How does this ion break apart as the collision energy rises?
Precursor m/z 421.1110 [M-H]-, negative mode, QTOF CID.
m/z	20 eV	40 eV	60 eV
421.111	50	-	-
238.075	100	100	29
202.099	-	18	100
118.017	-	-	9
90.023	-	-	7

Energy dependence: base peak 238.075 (C11H13ClN3O-) at low CE -> 202.099 (C11H12N3O-) at high CE.
Fragments	238.075 C11H13ClN3O-, 202.099 C11H12N3O-
Formula	C19H23ClN4O3S
Smiles	c1c(C(=O)N2CCCCC2)cnc(NCc2ccc(NS(C)(=O)=O)cc2)c1Cl
